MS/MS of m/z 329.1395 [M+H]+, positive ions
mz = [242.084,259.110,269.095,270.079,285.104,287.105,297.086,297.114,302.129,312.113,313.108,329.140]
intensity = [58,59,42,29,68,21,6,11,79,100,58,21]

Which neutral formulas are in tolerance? C20H16N4O (-0.6 ppm), C9H21FN6O4S (-2.1 ppm), C15H16F4N4 (+3.4 ppm); 28 CHNOPSFCl formulas within 5 ppm. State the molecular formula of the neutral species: C20H16N4O. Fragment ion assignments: 313.108 C19H13N4O+, 312.113 C20H14N3O+, 297.114 C19H13N4+. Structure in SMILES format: COc1cccc(-c2cc(-c3ccccc3)nc3ncnc(N)c23)c1. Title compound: 5-(3-methoxyphenyl)-7-phenylpyrido[2,3-d]pyrimidin-4-ylamine. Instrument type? Orbitrap ID-X. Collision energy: 60% (normalized).
